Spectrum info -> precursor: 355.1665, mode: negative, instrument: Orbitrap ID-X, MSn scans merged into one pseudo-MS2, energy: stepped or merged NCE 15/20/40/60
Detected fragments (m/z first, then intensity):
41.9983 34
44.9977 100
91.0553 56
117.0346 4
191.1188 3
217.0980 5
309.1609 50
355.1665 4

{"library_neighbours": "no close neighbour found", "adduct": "[M+HCOO]-", "candidate_formulas": "C19H22N2O2 (+0.5 ppm), C9H20F2N8O2 (+1.8 ppm), C13H28Cl2N4 (-2.6 ppm); 13 CHNOPSFCl formulas within 5 ppm", "formula": "C19H22N2O2", "fragments": "309.1609 C19H21N2O2-, 217.0980 C12H13N2O2-, 117.0346 C8H5O-, 91.0553 C7H7-, 41.9983 CNO-", "smiles": "O=C(Cc1ccccc1)NCCCNC(=O)Cc1ccccc1", "name": "N,N'-propane-1,3-diylbis(2-phenylacetamide)"}
